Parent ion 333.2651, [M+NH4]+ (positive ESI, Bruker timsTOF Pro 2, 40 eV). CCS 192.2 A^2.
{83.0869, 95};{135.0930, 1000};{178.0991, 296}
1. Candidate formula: C19H29N3O
2. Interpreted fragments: 135.0930 C8H11N2+, 83.0869 C6H11+
3. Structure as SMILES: C1CC1CC(C)Nc1ccc(CN2CCN(C(C)=O)CC2)cc1
